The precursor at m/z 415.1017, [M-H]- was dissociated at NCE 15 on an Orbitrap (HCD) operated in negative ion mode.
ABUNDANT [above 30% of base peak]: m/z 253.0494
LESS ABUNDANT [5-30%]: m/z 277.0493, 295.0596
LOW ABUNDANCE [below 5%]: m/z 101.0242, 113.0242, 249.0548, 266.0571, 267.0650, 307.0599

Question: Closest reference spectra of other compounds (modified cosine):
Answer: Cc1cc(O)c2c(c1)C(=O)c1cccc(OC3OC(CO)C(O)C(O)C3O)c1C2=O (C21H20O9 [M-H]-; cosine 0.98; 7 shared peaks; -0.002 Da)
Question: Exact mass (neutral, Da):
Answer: 416.1107
Question: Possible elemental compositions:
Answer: C17H20Cl2F2N6 (-1.2 ppm), C16H21ClN4O7 (-2.2 ppm), C21H19F2N2O3P (-2.8 ppm), C21H20O9 (-4.2 ppm), C16H26ClFO7S (+4.3 ppm); 122 CHNOPSFCl formulas within 5 ppm
Question: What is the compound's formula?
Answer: C21H20O9
Question: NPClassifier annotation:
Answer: Polyketides; Polycyclic aromatic polyketides; Anthraquinones and anthrones
Question: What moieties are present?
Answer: ketone; phenol; alcohol; glycoside; benzene ring
Question: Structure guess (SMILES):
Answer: Cc1cc(OC2OC(CO)C(O)C(O)C2O)c2c(c1)C(=O)c1cccc(O)c1C2=O
Question: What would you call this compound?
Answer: Chrysophanein
